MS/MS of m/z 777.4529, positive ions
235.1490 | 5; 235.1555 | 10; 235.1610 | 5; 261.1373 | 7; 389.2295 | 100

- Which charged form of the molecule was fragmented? [2M+H]+
- Proposed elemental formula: C19H28N6O3
- SMILES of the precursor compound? NC(=O)C1CCC(NC(=O)N2CCc3nnc(N4CCCOCC4)cc3C2)C1
- Instrument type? Bruker timsTOF Pro 2
- Energy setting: 60 eV
- Collision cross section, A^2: 271.5
